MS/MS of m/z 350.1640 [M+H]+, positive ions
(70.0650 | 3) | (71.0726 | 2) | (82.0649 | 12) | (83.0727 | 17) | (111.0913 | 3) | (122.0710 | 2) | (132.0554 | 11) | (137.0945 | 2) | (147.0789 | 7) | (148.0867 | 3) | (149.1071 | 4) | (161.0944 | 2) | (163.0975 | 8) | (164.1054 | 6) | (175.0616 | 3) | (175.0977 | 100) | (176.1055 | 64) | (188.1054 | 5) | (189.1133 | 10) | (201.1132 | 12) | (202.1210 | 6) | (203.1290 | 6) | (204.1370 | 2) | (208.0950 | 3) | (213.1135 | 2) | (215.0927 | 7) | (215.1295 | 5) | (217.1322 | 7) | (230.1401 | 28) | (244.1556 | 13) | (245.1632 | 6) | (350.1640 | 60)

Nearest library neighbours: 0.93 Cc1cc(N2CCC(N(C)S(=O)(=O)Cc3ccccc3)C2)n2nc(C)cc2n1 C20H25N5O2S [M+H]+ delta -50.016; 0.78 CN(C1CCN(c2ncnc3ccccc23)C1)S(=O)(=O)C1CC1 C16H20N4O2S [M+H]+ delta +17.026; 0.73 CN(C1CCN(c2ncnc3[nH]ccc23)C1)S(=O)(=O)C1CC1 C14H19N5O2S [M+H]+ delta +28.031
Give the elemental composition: C16H23N5O2S
Fragmentation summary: 230.1401 C12H16N5+; 176.1055 C9H12N4+; 175.0977 C9H11N4+
List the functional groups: sulfonamide, pyrrolidine, pyrazole, pyrimidine
Structure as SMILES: Cc1cc(N2CCC(N(C)S(=O)(=O)C3CC3)C2)n2nc(C)cc2n1
MS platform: Orbitrap ID-X
Energy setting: NCE 45
